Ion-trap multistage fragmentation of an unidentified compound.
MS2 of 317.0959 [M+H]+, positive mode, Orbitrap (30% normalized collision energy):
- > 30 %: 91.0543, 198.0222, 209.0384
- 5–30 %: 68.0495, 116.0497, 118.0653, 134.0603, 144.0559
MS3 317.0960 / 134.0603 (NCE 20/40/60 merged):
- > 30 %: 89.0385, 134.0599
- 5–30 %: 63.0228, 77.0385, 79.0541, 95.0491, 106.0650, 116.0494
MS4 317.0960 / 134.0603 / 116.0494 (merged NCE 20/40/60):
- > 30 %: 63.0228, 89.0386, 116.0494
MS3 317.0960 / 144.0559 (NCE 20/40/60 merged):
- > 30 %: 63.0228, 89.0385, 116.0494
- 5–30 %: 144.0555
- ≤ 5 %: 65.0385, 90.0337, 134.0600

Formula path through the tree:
C16H17N2O3S+, minus C8H9NO2S gives C8H8NO+, minus H2O gives C8H6N+
Formula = C16H16N2O3S
Smiles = C12C=CC(O1)C1CN(S(=O)(=O)c3cccc(C)c3C#N)CC21
